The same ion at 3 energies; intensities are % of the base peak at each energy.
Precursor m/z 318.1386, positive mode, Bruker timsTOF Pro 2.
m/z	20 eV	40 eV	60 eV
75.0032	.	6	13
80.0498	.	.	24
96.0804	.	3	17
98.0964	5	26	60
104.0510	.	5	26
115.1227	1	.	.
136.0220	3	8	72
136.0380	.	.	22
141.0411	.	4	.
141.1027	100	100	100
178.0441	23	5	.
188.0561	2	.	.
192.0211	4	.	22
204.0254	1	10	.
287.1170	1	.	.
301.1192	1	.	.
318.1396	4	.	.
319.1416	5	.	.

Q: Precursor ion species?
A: [M+H]+
Q: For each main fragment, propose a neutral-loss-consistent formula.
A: 192.0211 C8H6N3OS+; 178.0441 C8H8N3S+; 141.1027 C7H13N2O+; 98.0964 C6H12N+; 96.0804 C6H10N+; 80.0498 C5H6N+
Q: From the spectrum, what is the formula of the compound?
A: C15H19N5OS
Q: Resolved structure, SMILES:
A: CN1CCC(NC(=O)Nc2nc(-c3ccccc3)ns2)CC1
